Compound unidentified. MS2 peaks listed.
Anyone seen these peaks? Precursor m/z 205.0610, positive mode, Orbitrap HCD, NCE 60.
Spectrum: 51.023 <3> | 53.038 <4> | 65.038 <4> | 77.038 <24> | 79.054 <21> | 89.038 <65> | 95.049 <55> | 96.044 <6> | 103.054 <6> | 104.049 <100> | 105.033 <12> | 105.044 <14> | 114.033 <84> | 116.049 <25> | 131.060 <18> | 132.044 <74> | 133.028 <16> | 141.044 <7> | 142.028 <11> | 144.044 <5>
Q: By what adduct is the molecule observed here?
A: [M+H]+
Q: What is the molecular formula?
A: C10H8N2O3
Q: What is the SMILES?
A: O=C(O)C1=NNC(=O)C1c1ccccc1
